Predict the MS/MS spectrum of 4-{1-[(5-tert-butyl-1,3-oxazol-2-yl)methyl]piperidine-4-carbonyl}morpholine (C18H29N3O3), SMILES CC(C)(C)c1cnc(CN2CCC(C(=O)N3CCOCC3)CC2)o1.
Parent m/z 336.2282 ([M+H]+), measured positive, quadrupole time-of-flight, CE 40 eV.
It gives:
96.0810: 25 <C6H10N+>
100.0760: 4 <C5H10NO+>
124.0762: 3 <C7H10NO+>
126.0918: 10 <C7H12NO+>
138.0918: 9 <C8H12NO+>
168.1024: 5 <C9H14NO2+>
182.1186: 7 <C10H16NO2+>
211.1450: 100 <C11H19N2O2+>
249.1608: 5 <C14H21N2O2+>
